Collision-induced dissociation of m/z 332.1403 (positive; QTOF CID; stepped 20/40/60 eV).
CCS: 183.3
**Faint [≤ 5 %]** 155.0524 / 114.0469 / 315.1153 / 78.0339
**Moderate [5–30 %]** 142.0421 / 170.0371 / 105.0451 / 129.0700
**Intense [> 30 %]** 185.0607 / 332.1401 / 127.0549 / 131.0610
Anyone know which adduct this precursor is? [M+H]+
Monoisotopic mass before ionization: 331.1321
Formulas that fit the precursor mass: C20H17N3O2 (+2.9 ppm), C12H18F5N3O2 (+3.3 ppm), C10H15F2N9O2 (+4.1 ppm), C16H23ClFNO3 (-6.1 ppm), C14H22ClN3O4 (+9.5 ppm); 54 CHNOPSFCl formulas within 10 ppm
What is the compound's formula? C20H17N3O2
Proposed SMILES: COc1cc2ccccc2cc1C(=O)NCc1cn2ccccc2n1
